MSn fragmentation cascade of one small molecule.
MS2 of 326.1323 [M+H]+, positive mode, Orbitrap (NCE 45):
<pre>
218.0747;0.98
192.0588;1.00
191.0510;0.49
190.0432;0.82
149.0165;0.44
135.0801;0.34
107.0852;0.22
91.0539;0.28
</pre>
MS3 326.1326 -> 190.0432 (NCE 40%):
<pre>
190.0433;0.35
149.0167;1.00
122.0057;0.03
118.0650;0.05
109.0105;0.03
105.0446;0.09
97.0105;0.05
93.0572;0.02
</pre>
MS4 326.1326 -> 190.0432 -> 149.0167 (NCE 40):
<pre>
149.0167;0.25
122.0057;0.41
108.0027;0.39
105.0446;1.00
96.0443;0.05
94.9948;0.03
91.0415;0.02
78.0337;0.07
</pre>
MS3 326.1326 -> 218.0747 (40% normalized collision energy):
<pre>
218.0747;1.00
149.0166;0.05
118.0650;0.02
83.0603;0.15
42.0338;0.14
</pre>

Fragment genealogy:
C18H20N3OS+ -(C9H12O)-> C9H8N3S+ -(C2H3N)-> C7H5N2S+
C18H20N3OS+ -(C7H8O)-> C11H12N3S+
Formula	C18H19N3OS
Smiles	Cc1ccccc1OCCSc1nnc(C)n1-c1ccccc1
